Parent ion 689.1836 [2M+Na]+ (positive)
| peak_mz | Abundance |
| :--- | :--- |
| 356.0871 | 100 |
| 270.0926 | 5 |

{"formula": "C16H19N3OS2", "fragments": "356.0871 C16H19N3NaOS2+, 270.0926 C14H17NNaOS+", "groups": "amide, thioether, benzene ring, piperidine", "smiles": "O=C(CSc1nncs1)N1CCC(Cc2ccccc2)CC1", "instrument": "Bruker timsTOF Pro 2", "collision_energy": "60 eV", "ccs": "262.5"}
